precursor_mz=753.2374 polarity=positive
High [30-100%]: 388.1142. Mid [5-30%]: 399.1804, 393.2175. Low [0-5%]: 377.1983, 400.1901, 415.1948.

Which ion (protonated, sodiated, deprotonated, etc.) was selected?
[2M+Na]+
Neutral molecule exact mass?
365.1239
Formula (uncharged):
C19H18F3NO3
Unsaturation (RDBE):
10
Which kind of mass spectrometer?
Bruker timsTOF Pro 2
Energy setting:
stepped 20/40/60 eV
Collision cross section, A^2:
260.0
